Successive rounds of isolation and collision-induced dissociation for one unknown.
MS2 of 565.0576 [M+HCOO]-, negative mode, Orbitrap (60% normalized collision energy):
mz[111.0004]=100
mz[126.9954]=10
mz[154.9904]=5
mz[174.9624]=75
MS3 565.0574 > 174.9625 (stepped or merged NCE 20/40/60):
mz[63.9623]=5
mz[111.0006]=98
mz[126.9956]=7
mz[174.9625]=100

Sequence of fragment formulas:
C21H18ClF4N4O6S- -(C15H14F4N4O4)-> C6H4ClO2S-
1. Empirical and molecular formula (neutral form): C20H17ClF4N4O4S
2. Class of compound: Organoheterocyclic compounds > Azoles > Oxadiazoles
3. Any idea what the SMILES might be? NC(=O)C(CCC(F)(F)F)N(Cc1ccc(-c2ncon2)cc1F)S(=O)(=O)c1ccc(Cl)cc1
4. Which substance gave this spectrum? Avagacestat
